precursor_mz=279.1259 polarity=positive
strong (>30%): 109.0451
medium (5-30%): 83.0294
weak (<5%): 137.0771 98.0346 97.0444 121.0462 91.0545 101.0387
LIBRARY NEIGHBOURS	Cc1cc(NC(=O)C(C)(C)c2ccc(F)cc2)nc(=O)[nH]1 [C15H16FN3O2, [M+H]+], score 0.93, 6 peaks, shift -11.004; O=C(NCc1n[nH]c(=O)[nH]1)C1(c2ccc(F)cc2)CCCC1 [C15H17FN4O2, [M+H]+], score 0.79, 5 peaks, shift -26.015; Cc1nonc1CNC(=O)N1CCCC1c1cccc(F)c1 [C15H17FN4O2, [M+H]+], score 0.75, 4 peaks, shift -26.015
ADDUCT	[M+H]+
CANDIDATE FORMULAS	C8H18F4N4S (-0.7 ppm), C13H15FN4O2 (+2.6 ppm), C16H22S2 (+8.4 ppm); 21 CHNOPSFCl formulas within 10 ppm
FORMULA	C13H15FN4O2
DIAGNOSTIC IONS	109.0451 = fluorobenzyl
SMILES	[nH]1nc(CNC(=O)C(C)(C)c2ccc(F)cc2)[nH]c1=O
INSTRUMENT	Bruker timsTOF Pro 2
COLLISION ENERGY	60 eV
CCS	167.9
